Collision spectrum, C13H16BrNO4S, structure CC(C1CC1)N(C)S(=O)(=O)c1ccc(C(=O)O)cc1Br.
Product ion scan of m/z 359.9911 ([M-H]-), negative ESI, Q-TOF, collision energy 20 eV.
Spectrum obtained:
**high** 78.918; 154.952; 218.910; 219.916; 247.930; 247.940; 359.988
**low** 280.918
Ion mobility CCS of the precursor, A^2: 244.0
